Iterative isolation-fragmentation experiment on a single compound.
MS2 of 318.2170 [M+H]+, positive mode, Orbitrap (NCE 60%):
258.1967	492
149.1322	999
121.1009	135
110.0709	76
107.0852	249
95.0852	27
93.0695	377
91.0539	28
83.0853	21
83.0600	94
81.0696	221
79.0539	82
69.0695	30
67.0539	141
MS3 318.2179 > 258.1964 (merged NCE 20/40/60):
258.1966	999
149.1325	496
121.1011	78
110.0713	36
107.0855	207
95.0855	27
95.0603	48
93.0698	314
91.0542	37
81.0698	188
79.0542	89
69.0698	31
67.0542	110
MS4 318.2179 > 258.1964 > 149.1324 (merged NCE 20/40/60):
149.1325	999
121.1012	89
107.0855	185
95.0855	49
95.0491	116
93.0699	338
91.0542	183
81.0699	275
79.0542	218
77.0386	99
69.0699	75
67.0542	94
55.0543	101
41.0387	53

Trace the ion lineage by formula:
C18H28N3O2+ -(C2H4O2)-> C16H24N3+ -(C5H7N3)-> C11H17+
Question: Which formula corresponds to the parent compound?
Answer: C18H27N3O2
Question: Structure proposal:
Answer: COC(=O)C(CC1C=NC=N1)NCC12CC3CC(CC(C3)C1)C2
Question: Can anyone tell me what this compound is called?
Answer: M2 ion channel blocker
